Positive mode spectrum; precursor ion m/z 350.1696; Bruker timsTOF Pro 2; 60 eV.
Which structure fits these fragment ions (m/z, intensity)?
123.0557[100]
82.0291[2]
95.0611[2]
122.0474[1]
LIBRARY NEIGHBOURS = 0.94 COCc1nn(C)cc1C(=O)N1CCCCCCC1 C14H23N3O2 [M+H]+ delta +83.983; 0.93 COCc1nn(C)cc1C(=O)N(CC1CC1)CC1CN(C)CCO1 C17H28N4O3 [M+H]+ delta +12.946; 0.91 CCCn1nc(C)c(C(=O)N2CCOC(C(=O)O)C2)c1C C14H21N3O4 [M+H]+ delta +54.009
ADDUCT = [M+H]+
NEUTRAL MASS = 349.1613
FORMULA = C15H22F3N3O3
SMILES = COCc1nn(C)cc1C(=O)N1CC(C)(C)OC(C)(C(F)(F)F)C1
